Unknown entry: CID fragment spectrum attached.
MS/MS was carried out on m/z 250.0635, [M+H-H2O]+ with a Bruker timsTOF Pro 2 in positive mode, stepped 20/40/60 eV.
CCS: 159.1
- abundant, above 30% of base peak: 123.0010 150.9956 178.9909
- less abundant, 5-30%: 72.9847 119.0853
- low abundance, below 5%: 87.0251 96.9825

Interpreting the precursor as [M+H-H2O]+ gives M = 250.0635 + 17.0033, i.e. 267.0668 Da.
Taking C13H14ClNO3 from the 28 candidates at 10 ppm (+2.1 ppm error, RDBE 7).
Explaining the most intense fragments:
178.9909 C9H4ClO2+, loss of C4H9N
150.9956 C8H4ClO+, loss of C5H9NO
123.0010 C7H4Cl+, loss of C6H9NO2
Which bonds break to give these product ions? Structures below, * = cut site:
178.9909 *C(=O)c1ccc(Cl)c2occc12
150.9956 *c1ccc(Cl)c2occc12
Annotation: CC(C)(O)CNC(=O)c1ccc(Cl)c2occc12, C13H14ClNO3
Isomers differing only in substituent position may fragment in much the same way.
